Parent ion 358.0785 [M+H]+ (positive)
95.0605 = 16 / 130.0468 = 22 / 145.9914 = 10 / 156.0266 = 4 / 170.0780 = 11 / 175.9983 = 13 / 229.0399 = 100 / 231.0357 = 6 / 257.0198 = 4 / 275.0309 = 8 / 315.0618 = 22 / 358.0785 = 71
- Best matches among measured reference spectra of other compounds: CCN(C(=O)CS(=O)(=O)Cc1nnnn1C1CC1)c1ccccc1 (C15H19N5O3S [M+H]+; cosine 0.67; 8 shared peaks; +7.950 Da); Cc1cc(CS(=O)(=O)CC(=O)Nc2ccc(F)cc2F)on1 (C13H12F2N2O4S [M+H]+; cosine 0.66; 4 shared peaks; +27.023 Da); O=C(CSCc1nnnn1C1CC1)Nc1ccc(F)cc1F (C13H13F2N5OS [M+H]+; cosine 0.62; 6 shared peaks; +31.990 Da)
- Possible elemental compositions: C13H13F2N5O3S (+1.4 ppm), C13H8FN9O3 (-6.1 ppm), C10H17F2N5O3S2 (-8.0 ppm); 119 CHNOPSFCl formulas within 10 ppm
- Which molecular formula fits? C13H13F2N5O3S
- Precursor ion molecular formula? C13H14F2N5O3S+
- Fragment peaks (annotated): 156.0266 C7H4F2NO+; 130.0468 C6H6F2N+
- double_bond_equivalents: 9
- Structure, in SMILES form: O=C(CS(=O)(=O)Cc1nnnn1C1CC1)Nc1ccc(F)cc1F
- What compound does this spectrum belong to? 2-[(1-cyclopropyl-1H-1,2,3,4-tetrazol-5-yl)methanesulfonyl]-N-(2,4-difluorophenyl)acetamide
- Instrument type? Bruker timsTOF Pro 2
- Collision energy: 20 eV
- CCS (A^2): 173.9
